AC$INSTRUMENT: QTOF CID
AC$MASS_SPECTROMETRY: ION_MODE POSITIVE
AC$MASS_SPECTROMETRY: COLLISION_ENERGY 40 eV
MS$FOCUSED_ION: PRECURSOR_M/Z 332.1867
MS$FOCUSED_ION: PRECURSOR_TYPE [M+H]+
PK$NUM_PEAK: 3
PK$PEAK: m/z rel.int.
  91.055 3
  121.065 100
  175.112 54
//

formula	C19H25NO4
fragments	175.112 C12H15O+, 121.065 C8H9O+, 91.055 C7H7+
smiles	C1CC(C)(C(=O)O)CN1C(=O)C1(c2cccc(OC)c2)CCCC1
